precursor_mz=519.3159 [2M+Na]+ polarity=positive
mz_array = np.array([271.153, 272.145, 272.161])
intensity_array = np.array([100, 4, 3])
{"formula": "C13H20N4O", "instrument": "Bruker timsTOF Pro 2", "collision_energy": "40 eV", "ccs": "223.2"}
